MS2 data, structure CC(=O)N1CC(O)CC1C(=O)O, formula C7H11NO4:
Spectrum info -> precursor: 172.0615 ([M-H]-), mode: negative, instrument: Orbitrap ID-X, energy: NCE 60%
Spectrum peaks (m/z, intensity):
# large (above 30% of base peak)
41.9981 [CNO-] / 72.0450 [C3H6NO-] / 82.0294 [C4H4NO-] / 84.0450 [C4H6NO-] / 100.0400 [C4H6NO2-] / 128.0350 [C5H6NO3-] / 130.0505 [C5H8NO3-]
# medium (5-30%)
71.0134 [C3H3O2-]
